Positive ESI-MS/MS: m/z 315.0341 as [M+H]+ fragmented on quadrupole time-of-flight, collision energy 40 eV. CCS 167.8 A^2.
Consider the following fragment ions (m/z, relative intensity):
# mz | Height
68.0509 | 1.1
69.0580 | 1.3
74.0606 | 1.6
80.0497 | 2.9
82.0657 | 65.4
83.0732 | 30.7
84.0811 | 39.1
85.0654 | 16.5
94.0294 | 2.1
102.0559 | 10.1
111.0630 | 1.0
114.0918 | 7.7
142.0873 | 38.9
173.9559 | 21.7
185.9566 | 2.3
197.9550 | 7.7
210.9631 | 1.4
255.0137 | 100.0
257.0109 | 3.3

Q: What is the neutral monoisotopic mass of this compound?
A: 314.0266
Q: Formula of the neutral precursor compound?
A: C12H15BrN2O3
Q: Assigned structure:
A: O(C)C(=O)CN1CCC(Oc2cncc(Br)c2)C1
Q: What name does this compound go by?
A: methyl 2-{3-[(5-bromopyridin-3-yl)oxy]pyrrolidin-1-yl}acetate
